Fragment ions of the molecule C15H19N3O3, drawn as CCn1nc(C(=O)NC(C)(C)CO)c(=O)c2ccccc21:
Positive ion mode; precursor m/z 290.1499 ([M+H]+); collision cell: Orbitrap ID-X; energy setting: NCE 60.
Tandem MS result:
MINOR [below 5%]:
72.081 [C4H10N+]; 89.038; 135.055; 191.082
INTERMEDIATE [5-30%]:
55.054 [C4H7+]; 90.034; 117.045 [C7H5N2+]; 163.050; 172.051 [C9H6N3O+]; 219.076
DOMINANT [above 30% of base peak]:
145.040 [C8H5N2O+]; 173.071 [C10H9N2O+]
